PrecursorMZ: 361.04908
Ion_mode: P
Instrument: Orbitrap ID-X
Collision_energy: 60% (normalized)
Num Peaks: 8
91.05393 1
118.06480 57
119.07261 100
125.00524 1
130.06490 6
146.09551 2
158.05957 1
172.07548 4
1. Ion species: [M+H]+
2. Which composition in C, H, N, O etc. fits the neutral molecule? C18H14Cl2N2O2
3. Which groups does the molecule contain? imide; aniline nitrogen; benzene ring; aryl chloride
4. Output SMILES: O=C1CC(N2CCc3ccccc32)C(=O)N1c1cc(Cl)cc(Cl)c1
